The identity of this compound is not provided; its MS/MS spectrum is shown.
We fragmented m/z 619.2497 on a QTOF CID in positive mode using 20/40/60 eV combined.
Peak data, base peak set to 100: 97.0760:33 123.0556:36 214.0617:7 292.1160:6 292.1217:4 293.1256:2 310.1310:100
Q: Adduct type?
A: [2M+H]+
Q: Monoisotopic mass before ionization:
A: 309.1226
Q: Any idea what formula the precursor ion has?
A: C32H31N10O4+
Q: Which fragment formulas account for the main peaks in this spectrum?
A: 310.1310 C16H16N5O2+, 292.1217 C16H14N5O+, 214.0617 C11H8N3O2+, 123.0556 C6H7N2O+, 97.0760 C5H9N2+
Q: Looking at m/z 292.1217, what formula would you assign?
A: C16H14N5O+
Q: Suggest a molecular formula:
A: C16H15N5O2
Q: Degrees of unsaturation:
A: 12
Q: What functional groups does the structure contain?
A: amide, benzene ring, pyrazole
Q: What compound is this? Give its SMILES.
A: Cc1nn(C)cc1C(=O)Nc1cccc(Oc2cccnn2)c1
